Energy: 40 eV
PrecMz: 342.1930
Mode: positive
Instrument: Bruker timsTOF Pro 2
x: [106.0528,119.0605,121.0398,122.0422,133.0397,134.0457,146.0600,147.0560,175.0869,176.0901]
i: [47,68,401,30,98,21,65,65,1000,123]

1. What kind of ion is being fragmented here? [M+H]+
2. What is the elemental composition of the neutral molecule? C18H23N5O2
3. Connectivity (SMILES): COC1CC(c2ncc[nH]2)N(C(=O)c2ccc(NCC3CC3)nc2)C1
4. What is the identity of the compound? N-(cyclopropylmethyl)-5-[(4R)-2-(1H-imidazol-2-yl)-4-methoxypyrrolidine-1-carbonyl]pyridin-2-amine
